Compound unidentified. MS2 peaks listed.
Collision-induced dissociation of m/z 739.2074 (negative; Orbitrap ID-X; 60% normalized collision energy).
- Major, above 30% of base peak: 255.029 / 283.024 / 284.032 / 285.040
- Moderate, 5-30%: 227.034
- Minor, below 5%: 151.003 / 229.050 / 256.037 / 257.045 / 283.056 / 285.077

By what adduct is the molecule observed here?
[M-H]-
Give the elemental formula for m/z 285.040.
C15H9O6-
Which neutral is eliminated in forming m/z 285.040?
C18H30O13
Key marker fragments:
151.003 = flavonoid A-ring RDA ion (1,3A-)
Give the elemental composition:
C33H40O19
What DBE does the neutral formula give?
14
What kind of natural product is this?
Shikimates and Phenylpropanoids / Flavonoids
What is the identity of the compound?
Robinin
Please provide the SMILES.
CC1OC(OCC2OC(Oc3c(-c4ccc(O)cc4)oc4cc(OC5OC(C)C(O)C(O)C5O)cc(O)c4c3=O)C(O)C(O)C2O)C(O)C(O)C1O
